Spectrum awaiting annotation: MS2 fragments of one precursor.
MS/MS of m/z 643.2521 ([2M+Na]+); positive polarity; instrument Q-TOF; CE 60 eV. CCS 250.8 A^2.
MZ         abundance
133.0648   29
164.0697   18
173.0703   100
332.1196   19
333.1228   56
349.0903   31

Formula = C18H18N2O3
Rdbe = 11
Smiles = CCc1ccnc(C(=O)NC2CC(C(=O)O)c3ccccc32)c1
